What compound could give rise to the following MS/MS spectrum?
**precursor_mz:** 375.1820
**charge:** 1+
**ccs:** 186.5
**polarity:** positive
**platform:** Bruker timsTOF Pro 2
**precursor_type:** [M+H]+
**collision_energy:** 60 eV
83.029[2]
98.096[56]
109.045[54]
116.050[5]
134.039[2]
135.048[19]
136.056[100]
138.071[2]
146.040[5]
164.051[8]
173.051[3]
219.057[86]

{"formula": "C19H23FN4O3", "smiles": "N(CC1CCN(C(C)=O)CC1)C(=O)c1nn(-c2ccc(F)cc2C)cc1O"}
